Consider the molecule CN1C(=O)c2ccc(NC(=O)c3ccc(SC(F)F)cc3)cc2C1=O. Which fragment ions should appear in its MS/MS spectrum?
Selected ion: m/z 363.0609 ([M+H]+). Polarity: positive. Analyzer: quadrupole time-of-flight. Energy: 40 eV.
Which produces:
{"data": [[135.9984, 0.03], [137.0060, 0.53], [139.0031, 0.06], [147.9981, 0.04], [166.9970, 0.05], [175.0506, 0.05], [187.0030, 1.00], [189.0000, 0.08]]}
CCS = 189.9
